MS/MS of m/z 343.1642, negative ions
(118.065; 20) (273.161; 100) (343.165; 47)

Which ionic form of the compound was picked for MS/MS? [M-H]-
State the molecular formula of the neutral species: C17H23F3N2O2
Formula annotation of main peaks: 273.161 C16H21N2O2-, 118.065 C8H8N-
Which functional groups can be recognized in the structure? alcohol; urea; benzene ring; trifluoromethyl
Compound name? 3-[(1r,4r)-4-(hydroxymethyl)cyclohexyl]-1-(1,1,1-trifluoro-2-phenylpropan-2-yl)urea
Please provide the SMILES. c1(C(C)(NC(=O)NC2CCC(CO)CC2)C(F)(F)F)ccccc1
Which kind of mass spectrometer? Bruker timsTOF Pro 2
Collision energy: 20 eV
CCS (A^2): 183.2
